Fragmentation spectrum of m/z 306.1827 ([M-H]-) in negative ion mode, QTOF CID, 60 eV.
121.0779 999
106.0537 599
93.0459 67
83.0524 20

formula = C16H25N3O3
fragments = 121.0779 C7H9N2-; 106.0537 C6H6N2-; 93.0459 C5H5N2-
groups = amide; methoxy; piperidine; imidazole
smiles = COCC1(C(=O)N2CCC(c3ncc[nH]3)CC2)CCOCC1
name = 4-(1H-imidazol-2-yl)-1-[4-(methoxymethyl)oxane-4-carbonyl]piperidine
